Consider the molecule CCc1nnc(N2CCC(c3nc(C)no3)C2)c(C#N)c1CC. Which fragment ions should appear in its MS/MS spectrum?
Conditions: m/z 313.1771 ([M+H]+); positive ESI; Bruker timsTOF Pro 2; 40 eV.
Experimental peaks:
177.114 165 C9H13N4+, 185.084 80 C10H9N4+, 189.114 457 C10H13N4+, 199.098 126 C11H11N4+, 201.114 79 C11H13N4+
212.117 152 C13H14N3+, 213.115 116 C12H13N4+, 214.121 85, 223.099 81, 229.145 373 C13H17N4+
239.129 1000, 257.140 323 C14H17N4O+
